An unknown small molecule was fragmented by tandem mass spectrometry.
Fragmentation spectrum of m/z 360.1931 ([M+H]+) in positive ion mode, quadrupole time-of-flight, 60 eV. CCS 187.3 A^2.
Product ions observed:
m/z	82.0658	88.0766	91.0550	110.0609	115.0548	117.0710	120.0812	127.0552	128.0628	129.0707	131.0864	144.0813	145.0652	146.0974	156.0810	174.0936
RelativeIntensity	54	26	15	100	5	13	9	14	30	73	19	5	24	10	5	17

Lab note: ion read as [M+H]+, so M = 360.1931 - 1.0073 = 359.1858 Da.
Filtering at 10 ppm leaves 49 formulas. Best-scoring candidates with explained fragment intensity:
C17H22FN7O -3.2 ppm, 100%
C19H25N3O4 +3.7 ppm, 100%
C24H25NO2 -7.5 ppm, 100%
Both C19H25N3O4 and C24H25NO2 account for the product ions equally. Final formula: C19H25N3O4 (+3.7 ppm, RDBE 9).
The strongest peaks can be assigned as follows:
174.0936 C11H12NO+, loss of C8H14N2O3
145.0652 C10H9O+, loss of C9H17N3O3
131.0864 C10H11+, loss of C9H15N3O4
129.0707 C10H9+, loss of C9H17N3O4
128.0628 C10H8+, loss of C9H18N3O4
110.0609 C6H8NO+, loss of C13H18N2O3
91.0550 C7H7+, loss of C12H19N3O4; benzyl/tropylium
88.0766 C4H10NO+, loss of C15H16N2O3
82.0658 C5H8N+, loss of C14H18N2O4
Substructures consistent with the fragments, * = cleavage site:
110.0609 *CCN1CC(*)CC1=O
91.0550 *C(*)c1ccccc1
88.0766 *CN(*)CCOC
Confirmed: COCCN1CC(C(=O)N2CC(C(N)=O)C(c3ccccc3)C2)CC1=O (C19H25N3O4).
